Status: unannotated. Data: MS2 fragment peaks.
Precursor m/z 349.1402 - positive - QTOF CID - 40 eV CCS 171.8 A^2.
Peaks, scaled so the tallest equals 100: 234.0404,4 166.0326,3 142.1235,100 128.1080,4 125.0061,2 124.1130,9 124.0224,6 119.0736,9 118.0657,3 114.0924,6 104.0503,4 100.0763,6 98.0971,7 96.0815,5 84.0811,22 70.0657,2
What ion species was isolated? [M+H]+
What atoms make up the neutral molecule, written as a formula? C15H22F2N2O3S
Structural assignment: CC1CN(CCNc2ccccc2S(=O)(=O)C(F)F)CC(C)O1
